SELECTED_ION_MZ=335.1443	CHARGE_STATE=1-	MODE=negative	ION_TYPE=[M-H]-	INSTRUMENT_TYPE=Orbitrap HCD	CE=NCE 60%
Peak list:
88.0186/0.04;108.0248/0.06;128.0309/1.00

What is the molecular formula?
C15H18F2N6O
Structure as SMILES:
CN(C)c1ncc(NC(=O)Nc2cc(F)cc(F)c2)c(N(C)C)n1
